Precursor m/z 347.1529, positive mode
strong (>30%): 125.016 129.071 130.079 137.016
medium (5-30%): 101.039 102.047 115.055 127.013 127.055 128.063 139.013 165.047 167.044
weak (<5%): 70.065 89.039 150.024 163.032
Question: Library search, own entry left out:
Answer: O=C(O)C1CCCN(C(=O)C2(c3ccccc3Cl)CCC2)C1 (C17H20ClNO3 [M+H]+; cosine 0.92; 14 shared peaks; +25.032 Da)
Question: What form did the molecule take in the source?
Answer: [M+H]+
Question: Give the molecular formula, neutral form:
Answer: C19H23ClN2O2
Question: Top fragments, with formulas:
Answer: 130.079 C10H10+, 129.071 C10H9+, 125.016 C7H6Cl+
Question: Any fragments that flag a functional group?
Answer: 125.016 = chlorobenzyl; 70.065 = pyrrolinium (proline/pyrrolidine immonium)
Question: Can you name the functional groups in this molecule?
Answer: amide; benzene ring; pyrrolidine; aryl chloride
Question: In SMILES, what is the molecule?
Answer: C1CC(C(=O)NC2CC2)N(C(=O)C2(c3cccc(Cl)c3)CCC2)C1
Question: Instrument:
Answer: Bruker timsTOF Pro 2
Question: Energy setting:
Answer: 60 eV
Question: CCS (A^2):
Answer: 183.6
